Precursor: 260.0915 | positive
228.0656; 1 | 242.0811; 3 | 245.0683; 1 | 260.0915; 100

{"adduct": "[M+H]+", "candidate_formulas": "C14H13NO4 (-0.9 ppm), C9H14ClN5O2 (+2.4 ppm), C7H13N7O2S (-3.6 ppm), C7H19ClN3O3P (-4.0 ppm), C8H19Cl2N3O2 (-4.7 ppm); 11 CHNOPSFCl formulas within 5 ppm", "formula": "C14H13NO4", "smiles": "COc1ccc(C)cc1-n1cc(C(=O)O)ccc1=O", "instrument": "Orbitrap ID-X", "collision_energy": "20% (normalized)"}
